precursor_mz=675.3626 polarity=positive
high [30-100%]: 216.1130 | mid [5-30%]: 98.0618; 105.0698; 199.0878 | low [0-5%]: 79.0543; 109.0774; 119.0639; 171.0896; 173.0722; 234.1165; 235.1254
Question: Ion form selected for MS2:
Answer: [2M+H]+
Question: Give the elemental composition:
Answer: C20H23N3O2
Question: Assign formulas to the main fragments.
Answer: 216.1130 C12H14N3O+, 199.0878 C12H11N2O+, 173.0722 C10H9N2O+, 109.0774 C6H9N2+, 105.0698 C8H9+, 98.0618 C5H8NO+, 79.0543 C6H7+
Question: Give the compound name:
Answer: 6-oxo-N-{2-[(1-phenylethyl)amino]phenyl}piperidine-2-carboxamide
Question: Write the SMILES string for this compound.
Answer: c1ccc(NC(=O)C2CCCC(=O)N2)c(NC(C)c2ccccc2)c1
Question: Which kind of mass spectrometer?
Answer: Bruker timsTOF Pro 2
Question: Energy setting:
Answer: 60 eV
Question: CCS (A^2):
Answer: 253.0
